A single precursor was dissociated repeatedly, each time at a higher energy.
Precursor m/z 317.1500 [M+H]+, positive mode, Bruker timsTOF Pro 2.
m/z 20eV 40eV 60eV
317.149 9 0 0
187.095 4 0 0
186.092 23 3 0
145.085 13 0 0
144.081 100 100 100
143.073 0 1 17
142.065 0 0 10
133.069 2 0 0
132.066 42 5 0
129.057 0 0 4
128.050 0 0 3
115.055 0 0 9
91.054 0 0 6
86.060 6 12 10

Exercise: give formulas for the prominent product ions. 186.092 C12H12NO+, 144.081 C10H10N+, 143.073 C10H9N+, 142.065 C10H8N+, 132.066 C5H10NO3+, 86.060 C4H8NO+. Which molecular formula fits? C17H20N2O4. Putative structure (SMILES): C(=O)(CCc1c[nH]c2c(C)cccc12)N1CCOCC1C(=O)O.
